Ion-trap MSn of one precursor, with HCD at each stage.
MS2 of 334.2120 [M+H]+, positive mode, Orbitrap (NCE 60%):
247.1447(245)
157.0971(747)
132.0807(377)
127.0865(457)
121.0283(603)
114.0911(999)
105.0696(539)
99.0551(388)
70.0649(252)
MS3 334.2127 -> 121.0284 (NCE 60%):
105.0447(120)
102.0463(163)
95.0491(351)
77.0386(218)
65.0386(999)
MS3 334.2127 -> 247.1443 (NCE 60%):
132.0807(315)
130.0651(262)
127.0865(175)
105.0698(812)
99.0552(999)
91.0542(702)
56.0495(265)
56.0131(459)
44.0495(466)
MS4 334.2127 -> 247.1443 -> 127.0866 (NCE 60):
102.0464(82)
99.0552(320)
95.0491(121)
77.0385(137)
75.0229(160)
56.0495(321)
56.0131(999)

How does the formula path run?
C18H28N3O3+ -(C4H9NO)-> C14H19N2O2+ -(C8H8O)-> C6H11N2O+
{"formula": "C18H27N3O3", "smiles": "O=C(NCCN1CCOCC1)N1CCCOC(c2ccccc2)C1"}
